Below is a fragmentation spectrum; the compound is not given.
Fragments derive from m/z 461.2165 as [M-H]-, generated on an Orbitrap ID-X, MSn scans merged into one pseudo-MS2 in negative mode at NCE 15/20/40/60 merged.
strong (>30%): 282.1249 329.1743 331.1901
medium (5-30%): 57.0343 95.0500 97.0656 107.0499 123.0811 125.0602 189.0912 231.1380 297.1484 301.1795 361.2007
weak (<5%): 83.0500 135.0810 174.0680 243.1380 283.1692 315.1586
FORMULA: C25H34O8
SMILES: C1(O)CC2(C)C(CCC2(O)C(=O)COC(=O)CCC(=O)O)C2CCC3=CC(=O)CCC3(C)C12
NAME: hydrocortisone hemisuccinate
